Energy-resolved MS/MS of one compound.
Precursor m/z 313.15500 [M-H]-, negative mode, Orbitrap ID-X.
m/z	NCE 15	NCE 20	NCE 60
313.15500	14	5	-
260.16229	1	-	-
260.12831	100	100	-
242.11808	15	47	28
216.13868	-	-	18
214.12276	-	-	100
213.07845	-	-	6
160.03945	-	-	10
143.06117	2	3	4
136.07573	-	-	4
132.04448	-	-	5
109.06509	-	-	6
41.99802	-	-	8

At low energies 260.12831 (C15H18NO3-) dominates the spectrum; 214.12276 (C14H16NO-) does so at high energies.
- Assigned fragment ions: 260.12831 C15H18NO3-; 242.11808 C15H16NO2-; 216.13868 C14H18NO-; 214.12276 C14H16NO-
- Assigned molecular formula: C18H22N2O3
- Assigned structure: c1cccc(CN(CCC#N)C(=O)C2CCCCC2C(=O)O)c1
